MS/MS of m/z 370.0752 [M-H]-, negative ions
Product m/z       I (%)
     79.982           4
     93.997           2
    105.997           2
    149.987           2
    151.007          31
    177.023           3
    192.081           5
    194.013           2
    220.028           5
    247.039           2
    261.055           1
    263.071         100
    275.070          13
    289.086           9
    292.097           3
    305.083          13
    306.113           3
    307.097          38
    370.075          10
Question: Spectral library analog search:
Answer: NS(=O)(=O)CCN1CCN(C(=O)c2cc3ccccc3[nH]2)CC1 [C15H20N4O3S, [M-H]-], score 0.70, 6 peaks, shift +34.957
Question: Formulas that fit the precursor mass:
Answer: C14H18ClN5O3S (+1.6 ppm), C12H20ClFN3O5P (+3.1 ppm), C9H22Cl2F2N5O2P (-8.5 ppm); 132 CHNOPSFCl formulas within 10 ppm
Question: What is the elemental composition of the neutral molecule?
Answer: C14H18ClN5O3S
Question: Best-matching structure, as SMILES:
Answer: NS(=O)(=O)CCN1CCN(C(=O)c2n[nH]c3ccc(Cl)cc23)CC1
Question: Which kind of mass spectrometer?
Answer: Bruker timsTOF Pro 2
Question: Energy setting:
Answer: 40 eV
Question: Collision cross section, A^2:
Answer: 188.0
